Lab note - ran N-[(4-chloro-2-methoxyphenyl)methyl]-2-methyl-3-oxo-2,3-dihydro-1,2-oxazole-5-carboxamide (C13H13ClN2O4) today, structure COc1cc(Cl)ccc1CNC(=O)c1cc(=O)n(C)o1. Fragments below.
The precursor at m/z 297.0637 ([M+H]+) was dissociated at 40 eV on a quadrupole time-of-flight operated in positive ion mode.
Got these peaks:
89.0394 86 C7H5+
91.0548 34 C7H7+
99.0004 40 C5H4Cl+
125.0156 999 C7H6Cl+
127.0314 25 C7H8Cl+
153.0214 27
155.0262 324 C8H8ClO+
